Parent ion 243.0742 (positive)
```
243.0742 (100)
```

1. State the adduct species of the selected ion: [M+Na]+
2. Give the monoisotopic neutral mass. 220.0848
3. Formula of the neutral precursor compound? C11H12N2O3
4. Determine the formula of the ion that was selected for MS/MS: C11H12N2NaO3+
5. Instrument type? Orbitrap ID-X
6. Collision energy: NCE 30%
